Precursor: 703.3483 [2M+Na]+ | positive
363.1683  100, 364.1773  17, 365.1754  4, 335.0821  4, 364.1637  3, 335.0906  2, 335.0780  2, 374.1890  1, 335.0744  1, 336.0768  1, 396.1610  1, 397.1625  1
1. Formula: C20H24N2O3
2. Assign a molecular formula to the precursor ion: C40H48N4NaO6+
3. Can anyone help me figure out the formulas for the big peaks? 363.1683 C20H24N2NaO3+
4. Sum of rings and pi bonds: 10
5. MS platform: Bruker timsTOF Pro 2
6. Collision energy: 40 eV
7. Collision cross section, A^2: 267.6
